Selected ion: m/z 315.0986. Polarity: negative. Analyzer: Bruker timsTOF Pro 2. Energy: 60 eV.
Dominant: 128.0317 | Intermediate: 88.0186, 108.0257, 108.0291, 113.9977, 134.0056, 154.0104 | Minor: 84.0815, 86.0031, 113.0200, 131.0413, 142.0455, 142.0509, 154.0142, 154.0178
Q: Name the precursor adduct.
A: [M-H]-
Q: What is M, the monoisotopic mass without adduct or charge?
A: 316.1057
Q: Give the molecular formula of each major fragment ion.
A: 154.0104 C7H2F2NO-; 142.0455 C7H6F2N-; 128.0317 C6H4F2N-; 113.0200 C6H3F2-; 108.0257 C6H3FN-; 88.0186 C6H2N-; 86.0031 C6N-
Q: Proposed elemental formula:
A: C14H18F2N2O2S
Q: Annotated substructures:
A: amide, thioether, benzene ring, aryl fluoride
Q: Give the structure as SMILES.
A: CCC(CSC)N(C)C(=O)C(=O)Nc1cc(F)cc(F)c1
